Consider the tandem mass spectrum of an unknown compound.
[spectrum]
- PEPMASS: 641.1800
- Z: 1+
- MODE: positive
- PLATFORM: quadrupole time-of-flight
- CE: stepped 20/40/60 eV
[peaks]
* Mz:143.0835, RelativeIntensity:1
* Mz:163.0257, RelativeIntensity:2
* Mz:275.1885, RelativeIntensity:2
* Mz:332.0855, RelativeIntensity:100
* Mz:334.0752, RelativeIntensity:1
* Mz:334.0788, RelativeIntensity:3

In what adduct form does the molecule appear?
[2M+Na]+
Top-ranked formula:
C14H19N3OS2
Record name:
5,6-dimethyl-2-{[methyl(thiolan-3-yl)amino]methyl}-3H,4H-thieno[2,3-d]pyrimidin-4-one
SMILES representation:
Cc1sc2nc(CN(C)C3CCSC3)[nH]c(=O)c2c1C
